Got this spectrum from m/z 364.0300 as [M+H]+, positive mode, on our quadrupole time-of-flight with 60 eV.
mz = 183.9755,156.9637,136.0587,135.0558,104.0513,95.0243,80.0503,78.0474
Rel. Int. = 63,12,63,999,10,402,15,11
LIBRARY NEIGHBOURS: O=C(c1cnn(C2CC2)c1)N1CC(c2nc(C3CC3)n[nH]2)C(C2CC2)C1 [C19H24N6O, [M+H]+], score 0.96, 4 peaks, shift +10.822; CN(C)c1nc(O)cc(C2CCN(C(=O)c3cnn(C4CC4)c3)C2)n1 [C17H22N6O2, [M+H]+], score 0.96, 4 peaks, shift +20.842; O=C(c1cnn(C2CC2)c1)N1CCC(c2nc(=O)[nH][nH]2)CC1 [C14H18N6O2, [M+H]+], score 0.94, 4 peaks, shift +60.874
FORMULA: C15H14BrN3O3
FRAGMENTS: 183.9755 C7H7BrN+; 135.0558 C7H7N2O+; 95.0243 C4H3N2O+
SMILES: c1c(C(=O)NC(C(=O)O)c2ccccc2Br)cnn1C1CC1
